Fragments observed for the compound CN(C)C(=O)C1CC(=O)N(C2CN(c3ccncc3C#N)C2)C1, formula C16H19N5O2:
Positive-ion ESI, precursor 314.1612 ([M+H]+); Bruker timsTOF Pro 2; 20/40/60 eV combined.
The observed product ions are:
mz,intensity,formula
104.037,6,C6H4N2+
105.045,10,C6H5N2+
131.061,6,C8H7N2+
132.056,56,C7H6N3+
140.071,9,C7H10NO2+
157.064,8,
158.072,45,C9H8N3+
314.162,100,C16H20N5O2+
